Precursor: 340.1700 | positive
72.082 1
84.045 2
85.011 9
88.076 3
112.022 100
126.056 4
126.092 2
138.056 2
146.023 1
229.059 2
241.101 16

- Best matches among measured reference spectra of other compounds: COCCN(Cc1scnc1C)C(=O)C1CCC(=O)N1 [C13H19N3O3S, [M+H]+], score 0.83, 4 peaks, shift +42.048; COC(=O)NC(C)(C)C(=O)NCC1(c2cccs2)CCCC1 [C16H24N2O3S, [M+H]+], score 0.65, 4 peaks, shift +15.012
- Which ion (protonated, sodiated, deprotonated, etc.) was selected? [M+H]+
- Candidate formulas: C16H25N3O3S (+3.1 ppm), C10H26N7O2PS (+6.2 ppm), C13H29N3O3S2 (-6.8 ppm); 40 CHNOPSFCl formulas within 10 ppm
- What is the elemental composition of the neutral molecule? C16H25N3O3S
- MS2 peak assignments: 241.101 C11H17N2O2S+; 126.056 C6H8NO2+; 112.022 C5H6NS+
- Inferred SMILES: CCCN1CC(C(=O)N(CCOC)Cc2scnc2C)CC1=O
- Proposed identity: N-(2-methoxyethyl)-N-[(4-methyl-1,3-thiazol-5-yl)methyl]-5-oxo-1-propylpyrrolidine-3-carboxamide
- Instrument: Bruker timsTOF Pro 2
- Collision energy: 40 eV
- CCS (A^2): 178.5
